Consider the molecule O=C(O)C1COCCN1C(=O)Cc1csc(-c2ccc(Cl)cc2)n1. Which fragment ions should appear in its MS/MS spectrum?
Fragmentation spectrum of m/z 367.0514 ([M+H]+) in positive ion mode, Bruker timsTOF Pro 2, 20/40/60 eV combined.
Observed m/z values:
207.999 ... 100, 367.052 ... 74, 254.004 ... 23, 321.046 ... 23, 86.061 ... 22, 235.994 ... 20, 132.066 ... 11, 138.011 ... 8, 349.042 ... 5, 70.996 ... 5
